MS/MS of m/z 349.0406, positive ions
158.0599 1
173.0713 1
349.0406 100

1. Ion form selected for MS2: [M+H]+
2. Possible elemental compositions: C16H13ClN2O3S (-0.6 ppm), C12H3F3N8O2 (+0.6 ppm), C11H13ClF4N2O2S (+3.1 ppm), C10H17FO8S2 (-4.5 ppm); 67 CHNOPSFCl formulas within 5 ppm
3. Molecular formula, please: C16H13ClN2O3S
4. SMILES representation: O=S(=O)(NCc1ccc(-c2ccoc2)nc1)c1ccccc1Cl
5. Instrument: Orbitrap ID-X
6. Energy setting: 20% (normalized)
